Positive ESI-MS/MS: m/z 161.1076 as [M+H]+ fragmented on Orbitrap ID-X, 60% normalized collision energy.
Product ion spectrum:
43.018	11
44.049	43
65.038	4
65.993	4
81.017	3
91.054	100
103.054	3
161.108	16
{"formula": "C10H12N2", "smiles": "c1ccc(CC2=NCCN2)cc1"}
